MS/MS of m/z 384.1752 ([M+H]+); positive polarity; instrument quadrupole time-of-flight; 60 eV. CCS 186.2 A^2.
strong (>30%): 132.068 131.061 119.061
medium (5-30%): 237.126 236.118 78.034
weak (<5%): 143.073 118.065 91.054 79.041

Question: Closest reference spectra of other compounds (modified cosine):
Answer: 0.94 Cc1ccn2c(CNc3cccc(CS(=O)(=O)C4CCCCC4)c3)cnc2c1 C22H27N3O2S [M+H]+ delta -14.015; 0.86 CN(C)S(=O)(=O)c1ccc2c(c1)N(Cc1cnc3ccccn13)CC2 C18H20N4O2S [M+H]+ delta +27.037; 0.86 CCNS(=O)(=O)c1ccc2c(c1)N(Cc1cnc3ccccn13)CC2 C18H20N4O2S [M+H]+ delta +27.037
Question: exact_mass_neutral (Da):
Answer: 383.1667
Question: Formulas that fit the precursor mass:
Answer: C11H26N7O6P (-0.8 ppm), C21H25N3O2S (+3.1 ppm), C14H22FN9OS (+7.1 ppm); 80 CHNOPSFCl formulas within 10 ppm
Question: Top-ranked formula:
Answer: C21H25N3O2S
Question: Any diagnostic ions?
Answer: 91.054 = benzyl/tropylium
Question: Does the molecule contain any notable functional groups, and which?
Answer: sulfone, aniline nitrogen, benzene ring, pyridine, imidazole
Question: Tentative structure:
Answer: O=S(=O)(Cc1cccc(NCc2cnc3ccccn23)c1)C1CCCCC1
